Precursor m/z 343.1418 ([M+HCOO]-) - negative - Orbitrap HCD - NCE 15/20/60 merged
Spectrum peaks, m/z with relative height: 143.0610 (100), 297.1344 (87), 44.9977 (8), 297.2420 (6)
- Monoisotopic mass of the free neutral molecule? 298.1430
- Molecular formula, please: C16H18N4O2
- From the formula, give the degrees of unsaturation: 10
- Assigned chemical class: Carboxylic acids and derivatives / Amino acids, peptides, and analogues
- Molecular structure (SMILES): C1CCCN1C(=O)CNC(=O)Nc1ccc2cnccc2c1
